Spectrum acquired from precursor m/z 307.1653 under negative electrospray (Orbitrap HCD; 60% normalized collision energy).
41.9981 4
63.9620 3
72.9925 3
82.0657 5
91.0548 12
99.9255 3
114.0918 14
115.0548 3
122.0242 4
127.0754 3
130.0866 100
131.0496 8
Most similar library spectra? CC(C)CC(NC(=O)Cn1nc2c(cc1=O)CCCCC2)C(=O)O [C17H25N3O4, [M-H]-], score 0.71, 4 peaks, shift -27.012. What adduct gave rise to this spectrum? [M-H]-. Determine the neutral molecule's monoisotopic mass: 308.1736. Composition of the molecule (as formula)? C16H24N2O4. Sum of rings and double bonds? 6. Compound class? Hybrid peptides. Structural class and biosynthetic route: Amino acids and Peptides; Small peptides. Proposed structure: CC(C)CC(NC(=O)C(O)C(N)Cc1ccccc1)C(=O)O. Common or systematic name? Bestatin.
